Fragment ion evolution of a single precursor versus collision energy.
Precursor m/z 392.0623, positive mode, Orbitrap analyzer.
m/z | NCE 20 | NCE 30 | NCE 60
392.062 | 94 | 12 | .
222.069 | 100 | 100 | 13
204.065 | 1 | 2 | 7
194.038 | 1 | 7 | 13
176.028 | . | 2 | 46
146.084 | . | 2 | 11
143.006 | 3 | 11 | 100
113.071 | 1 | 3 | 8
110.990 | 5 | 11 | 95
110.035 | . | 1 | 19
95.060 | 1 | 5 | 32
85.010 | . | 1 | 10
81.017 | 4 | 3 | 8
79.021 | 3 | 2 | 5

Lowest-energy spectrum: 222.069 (C10H12N3OS+) on top. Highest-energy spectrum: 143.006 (C7H5ClF+) on top.
Ion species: [M+H]+. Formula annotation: C18H15ClFN3O2S. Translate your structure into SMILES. O=C(Cc1c(F)cccc1Cl)N1CCC(c2noc(-c3ccsc3)n2)C1.
